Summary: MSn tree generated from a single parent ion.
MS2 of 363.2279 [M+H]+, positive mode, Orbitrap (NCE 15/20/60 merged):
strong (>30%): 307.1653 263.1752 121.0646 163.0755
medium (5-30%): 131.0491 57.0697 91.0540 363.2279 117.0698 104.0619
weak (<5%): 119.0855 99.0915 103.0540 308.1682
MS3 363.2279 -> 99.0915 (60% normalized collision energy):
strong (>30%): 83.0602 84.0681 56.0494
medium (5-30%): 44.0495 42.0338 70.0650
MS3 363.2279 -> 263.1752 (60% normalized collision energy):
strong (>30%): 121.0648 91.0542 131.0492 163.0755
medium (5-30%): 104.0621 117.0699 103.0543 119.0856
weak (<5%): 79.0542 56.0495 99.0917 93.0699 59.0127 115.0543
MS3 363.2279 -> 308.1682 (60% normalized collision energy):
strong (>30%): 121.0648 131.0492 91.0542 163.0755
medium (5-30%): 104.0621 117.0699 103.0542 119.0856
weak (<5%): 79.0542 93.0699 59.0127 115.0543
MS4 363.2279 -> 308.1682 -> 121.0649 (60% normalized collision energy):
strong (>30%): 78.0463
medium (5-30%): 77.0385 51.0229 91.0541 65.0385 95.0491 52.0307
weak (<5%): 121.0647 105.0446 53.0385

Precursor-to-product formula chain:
C20H31N2O4+ -(C15H20O4)-> C5H11N2+
C20H31N2O4+ -(C5H8O2)-> C15H23N2O2+
{"formula": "C20H30N2O4", "smiles": "COC(=O)Cc1ccc(CN2CCN(C(=O)OC(C)(C)C)C(C)C2)cc1"}
